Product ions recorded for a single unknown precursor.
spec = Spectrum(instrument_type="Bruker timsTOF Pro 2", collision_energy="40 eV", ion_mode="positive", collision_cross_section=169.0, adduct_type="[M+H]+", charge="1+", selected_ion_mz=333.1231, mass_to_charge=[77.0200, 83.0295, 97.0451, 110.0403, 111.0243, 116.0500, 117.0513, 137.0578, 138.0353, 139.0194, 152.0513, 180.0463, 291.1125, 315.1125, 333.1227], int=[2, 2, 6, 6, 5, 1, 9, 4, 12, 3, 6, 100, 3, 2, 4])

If [M+H]+ is correct, the neutral compound is 333.1231 - 1.0073 = 332.1158 Da.
Mass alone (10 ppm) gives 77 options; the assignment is C15H16F4N2O2, error +3.1 ppm, RDBE 7.
Which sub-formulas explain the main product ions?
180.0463 C9H7FNO2+, loss of C6H10F3N
138.0353 C7H5FNO+, loss of C8H12F3NO
137.0578 C6H8F3+, loss of C9H9FN2O2
117.0513 C6H7F2+, loss of C9H10F2N2O2
110.0403 C6H5FN+, loss of C9H12F3NO2
97.0451 C6H6F+, loss of C9H11F3N2O2
Compound: N-{4-fluoro-3-[3-(trifluoromethyl)piperidine-1-carbonyl]phenyl}acetamide. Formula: C15H16F4N2O2. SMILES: CC(=O)Nc1ccc(F)c(C(=O)N2CCCC(C(F)(F)F)C2)c1.
Stereochemistry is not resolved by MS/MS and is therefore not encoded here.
